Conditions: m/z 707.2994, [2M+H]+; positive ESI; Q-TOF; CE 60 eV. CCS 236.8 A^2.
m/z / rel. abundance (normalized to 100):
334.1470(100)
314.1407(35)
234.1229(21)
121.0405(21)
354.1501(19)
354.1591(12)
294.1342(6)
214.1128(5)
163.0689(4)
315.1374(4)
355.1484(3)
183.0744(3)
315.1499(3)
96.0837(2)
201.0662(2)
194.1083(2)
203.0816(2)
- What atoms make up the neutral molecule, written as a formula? C16H18F3N5O
- What's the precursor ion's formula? C32H37F6N10O2+
- Structure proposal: C(F)(F)(F)c1cn2c(n1)CCC(CN(C)C(=O)Nc1cccnc1)C2
- Identified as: 3-methyl-1-(pyridin-3-yl)-3-{[2-(trifluoromethyl)-5H,6H,7H,8H-imidazo[1,2-a]pyridin-6-yl]methyl}urea
